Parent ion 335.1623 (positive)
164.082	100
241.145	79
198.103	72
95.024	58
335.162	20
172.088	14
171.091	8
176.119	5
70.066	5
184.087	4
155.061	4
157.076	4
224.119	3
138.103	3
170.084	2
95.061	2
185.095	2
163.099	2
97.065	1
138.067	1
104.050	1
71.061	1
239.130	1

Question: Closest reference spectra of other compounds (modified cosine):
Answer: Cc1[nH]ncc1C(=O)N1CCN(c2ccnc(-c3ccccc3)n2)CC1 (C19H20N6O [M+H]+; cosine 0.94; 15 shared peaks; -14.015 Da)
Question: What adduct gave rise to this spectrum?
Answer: [M+H]+
Question: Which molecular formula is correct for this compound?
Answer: C18H18N6O
Question: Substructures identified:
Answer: amide; benzene ring; piperazine; pyrazole; pyrimidine
Question: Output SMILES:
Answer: O=C(c1cn[nH]c1)N1CCN(c2ccnc(-c3ccccc3)n2)CC1
Question: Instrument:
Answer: Bruker timsTOF Pro 2
Question: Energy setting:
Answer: 40 eV
Question: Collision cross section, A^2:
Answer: 186.2
